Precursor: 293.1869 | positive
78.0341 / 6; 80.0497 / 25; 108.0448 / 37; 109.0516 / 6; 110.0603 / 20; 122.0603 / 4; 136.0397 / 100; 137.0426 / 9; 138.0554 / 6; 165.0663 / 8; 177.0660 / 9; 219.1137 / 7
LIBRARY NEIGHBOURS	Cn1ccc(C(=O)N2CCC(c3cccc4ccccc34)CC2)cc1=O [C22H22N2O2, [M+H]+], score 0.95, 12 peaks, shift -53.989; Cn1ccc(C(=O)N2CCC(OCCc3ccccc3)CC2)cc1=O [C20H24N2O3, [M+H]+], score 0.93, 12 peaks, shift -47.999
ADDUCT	[M+H]+
FORMULA	C16H24N2O3
SMILES	CC(C)COC1CCN(C(=O)c2ccn(C)c(=O)c2)CC1
INSTRUMENT	Bruker timsTOF Pro 2
COLLISION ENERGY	40 eV
CCS	179.9
